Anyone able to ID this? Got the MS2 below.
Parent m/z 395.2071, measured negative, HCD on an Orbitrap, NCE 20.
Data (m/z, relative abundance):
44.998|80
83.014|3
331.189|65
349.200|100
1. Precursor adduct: [M+HCOO]-
2. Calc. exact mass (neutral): 350.2093
3. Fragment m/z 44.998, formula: CHO2-
4. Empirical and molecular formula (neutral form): C20H30O5
5. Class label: Terpene lactones
6. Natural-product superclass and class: Terpenoids > Diterpenoids
7. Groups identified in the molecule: lactone, alcohol
8. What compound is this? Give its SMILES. C=C1CCC2C(C)(CO)C(O)CCC2(C)C1CC(O)C1=CCOC1=O
9. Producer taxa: Andrographis paniculata
